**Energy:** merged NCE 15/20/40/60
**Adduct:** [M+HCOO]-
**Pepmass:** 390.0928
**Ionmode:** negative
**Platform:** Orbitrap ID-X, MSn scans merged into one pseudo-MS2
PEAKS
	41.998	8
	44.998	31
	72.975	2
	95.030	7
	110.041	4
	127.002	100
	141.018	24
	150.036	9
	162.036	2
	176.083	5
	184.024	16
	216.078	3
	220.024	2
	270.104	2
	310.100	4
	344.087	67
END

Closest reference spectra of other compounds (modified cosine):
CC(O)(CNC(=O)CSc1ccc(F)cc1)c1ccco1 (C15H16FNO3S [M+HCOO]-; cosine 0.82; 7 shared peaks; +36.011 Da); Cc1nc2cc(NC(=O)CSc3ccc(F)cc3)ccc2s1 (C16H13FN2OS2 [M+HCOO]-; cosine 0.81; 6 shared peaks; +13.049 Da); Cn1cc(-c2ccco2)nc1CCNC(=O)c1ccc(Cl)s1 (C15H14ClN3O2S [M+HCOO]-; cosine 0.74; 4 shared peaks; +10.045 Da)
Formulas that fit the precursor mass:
C17H16FN3O2S (-0.4 ppm), C8H18F2N7O2PS (-0.7 ppm), C11H19Cl2F2N5O (+3.3 ppm); 42 CHNOPSFCl formulas within 5 ppm
Molecular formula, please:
C17H16FN3O2S
Top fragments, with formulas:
344.087 C17H15FN3O2S-; 141.018 C7H6FS-; 127.002 C6H4FS-
Notable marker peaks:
41.998 = cyanate
RDBE:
11
What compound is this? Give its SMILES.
Cn1nccc1-c1ccc(CNC(=O)CSc2ccc(F)cc2)o1
